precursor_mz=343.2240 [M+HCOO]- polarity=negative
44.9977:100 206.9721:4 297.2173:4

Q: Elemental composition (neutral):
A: C16H30N2O3
Q: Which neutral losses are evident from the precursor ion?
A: CH2O2 (formic acid from the adduct) to 297.2173
Q: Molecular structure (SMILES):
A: CC1(C)CCCN(C(=O)NCCC2(O)CCOCC2)CC1
Q: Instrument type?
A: Orbitrap ID-X
Q: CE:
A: NCE 20%
